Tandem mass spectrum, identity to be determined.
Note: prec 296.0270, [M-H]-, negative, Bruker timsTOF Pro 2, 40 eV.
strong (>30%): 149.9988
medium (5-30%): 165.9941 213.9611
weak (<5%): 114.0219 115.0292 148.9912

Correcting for [M-H]-, the parent compound comes out at 296.0270 + 1.0073 = 297.0343 Da.
We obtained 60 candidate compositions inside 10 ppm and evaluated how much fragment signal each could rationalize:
C9H15NO6S2 +0.7 ppm, 100%
C12H12ClN3O2S +1.4 ppm, 100%
C10H11N5O2S2 -3.8 ppm, 100%
C9H15NO6S2 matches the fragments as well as C12H12ClN3O2S; still, the formula is C12H12ClN3O2S (+1.4 ppm, RDBE 8).
Annotated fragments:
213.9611 C7H3ClN2O2S-, loss of C5H8N
149.9988 C7H3ClN2-, loss of C5H8NO2S
Fragments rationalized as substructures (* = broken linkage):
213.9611 *S(=O)(=O)c1c[nH]c2ncc(Cl)cc12
149.9988 *c1c[nH]c2ncc(Cl)cc12
Confirmed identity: N-(but-2-yn-1-yl)-5-chloro-N-methyl-1H-pyrrolo[2,3-b]pyridine-3-sulfonamide, C12H12ClN3O2S, S(=O)(=O)(c1c[nH]c2ncc(Cl)cc12)N(C)CC#CC
